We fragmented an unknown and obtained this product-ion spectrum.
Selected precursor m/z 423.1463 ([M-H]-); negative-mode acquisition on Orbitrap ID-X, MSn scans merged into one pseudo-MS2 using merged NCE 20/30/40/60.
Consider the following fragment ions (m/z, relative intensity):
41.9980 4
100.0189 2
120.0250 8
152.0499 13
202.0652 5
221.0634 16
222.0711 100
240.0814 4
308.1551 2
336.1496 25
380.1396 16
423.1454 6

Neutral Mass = 424.1547
Precursor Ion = C22H20FN4O4-
Fragments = 380.1396 C21H19FN3O3-; 336.1496 C20H19FN3O-; 222.0711 C15H9FN-; 202.0652 C15H8N-; 41.9980 CNO-
Neutral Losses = CHNO (isocyanic acid) to 380.1396
Diagnostic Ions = 41.9980 = cyanate
Formula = C22H21FN4O4
Rdbe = 14
Groups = carboxylic acid, amide, urea, benzene ring, pyridine, aryl fluoride
Smiles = NC(=O)NCCCC(NC(=O)c1cc(-c2ccc(F)cc2)nc2ccccc12)C(=O)O
Name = EiM08-22274
